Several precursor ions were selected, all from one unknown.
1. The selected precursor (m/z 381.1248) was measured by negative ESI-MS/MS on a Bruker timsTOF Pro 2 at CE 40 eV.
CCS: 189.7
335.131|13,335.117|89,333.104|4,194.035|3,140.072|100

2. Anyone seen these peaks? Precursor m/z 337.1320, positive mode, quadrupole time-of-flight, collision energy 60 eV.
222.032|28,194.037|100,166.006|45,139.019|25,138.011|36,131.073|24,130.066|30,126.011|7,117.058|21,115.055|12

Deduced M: 336.1266 from 381.1248 as [M+HCOO]-, 336.1247 from 337.1320 as [M+H]+.
{"formula": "C17H21ClN2O3", "fragments": "from the [M+H]+ precursor, 222.032 C11H9ClNO2+; 194.037 C10H9ClNO+; 166.006 C8H5ClNO+; 138.011 C7H5ClN+; 130.066 C9H8N+", "name": "2-chloro-N-[1-(hydroxymethyl)cyclopentyl]-5-(2-oxopyrrolidin-1-yl)benzamide", "smiles": "O=C(NC1(CO)CCCC1)c1cc(N2CCCC2=O)ccc1Cl"}
